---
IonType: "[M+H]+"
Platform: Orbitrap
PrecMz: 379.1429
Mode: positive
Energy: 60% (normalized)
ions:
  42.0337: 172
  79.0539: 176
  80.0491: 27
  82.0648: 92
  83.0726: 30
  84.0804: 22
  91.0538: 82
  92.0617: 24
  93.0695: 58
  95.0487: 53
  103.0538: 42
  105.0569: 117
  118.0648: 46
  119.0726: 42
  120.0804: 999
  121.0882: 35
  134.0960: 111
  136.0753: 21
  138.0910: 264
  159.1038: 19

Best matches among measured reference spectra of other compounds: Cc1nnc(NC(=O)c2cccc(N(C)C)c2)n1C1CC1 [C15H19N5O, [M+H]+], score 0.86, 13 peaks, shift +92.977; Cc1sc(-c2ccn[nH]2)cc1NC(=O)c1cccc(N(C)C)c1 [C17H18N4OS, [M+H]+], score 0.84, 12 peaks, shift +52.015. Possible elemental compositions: C12H29Cl2N4O3P (+0.5 ppm), C17H22N4O4S (-1.5 ppm), C13H25ClF2N2O6 (-3.4 ppm), C17H20ClFN6O (-3.9 ppm); 66 CHNOPSFCl formulas within 5 ppm. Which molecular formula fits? C17H22N4O4S. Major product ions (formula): 120.0804 C8H10N+, 119.0726 C8H9N+, 118.0648 C8H8N+, 105.0569 C7H7N+, 91.0538 C7H7+, 82.0648 C5H8N+, 79.0539 C6H7+, 42.0337 C2H4N+. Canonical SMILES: CN(C)c1cccc(S(=O)(=O)N2CCCC(n3cc(C(=O)O)cn3)C2)c1.
